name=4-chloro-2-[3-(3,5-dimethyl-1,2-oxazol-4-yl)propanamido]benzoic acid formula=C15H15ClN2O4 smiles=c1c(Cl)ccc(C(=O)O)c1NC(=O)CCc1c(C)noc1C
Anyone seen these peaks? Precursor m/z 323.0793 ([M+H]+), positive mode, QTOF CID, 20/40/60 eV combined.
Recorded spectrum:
(323.078, 9%) = C15H16ClN2O4+;(154.006, 100%) = C7H5ClNO+;(152.071, 23%) = C8H10NO2+;(126.011, 13%) = C6H5ClN+;(110.060, 97%) = C6H8NO+;(90.034, 6%) = C6H4N+;(68.049, 30%) = C4H6N+
CCS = 176.4
